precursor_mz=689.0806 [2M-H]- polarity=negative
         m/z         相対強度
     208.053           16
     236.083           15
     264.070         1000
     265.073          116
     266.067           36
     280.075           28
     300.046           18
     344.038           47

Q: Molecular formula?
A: C14H16ClNO5S
Q: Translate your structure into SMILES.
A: O1CCC(NS(=O)(=O)c2ccc(C(=O)O)c(Cl)c2)C1C1CC1
Q: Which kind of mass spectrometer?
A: Bruker timsTOF Pro 2
Q: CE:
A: 60 eV
Q: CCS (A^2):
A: 255.7
